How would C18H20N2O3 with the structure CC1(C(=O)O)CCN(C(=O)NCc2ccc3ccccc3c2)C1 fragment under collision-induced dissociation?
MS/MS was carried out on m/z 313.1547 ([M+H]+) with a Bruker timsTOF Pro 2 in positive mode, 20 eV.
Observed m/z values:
STRONG, > 30 %: m/z 130.087 141.071 313.155
MEDIUM, 5–30 %: m/z 84.081 112.076 128.071 156.066 185.093
WEAK, ≤ 5 %: m/z 295.142
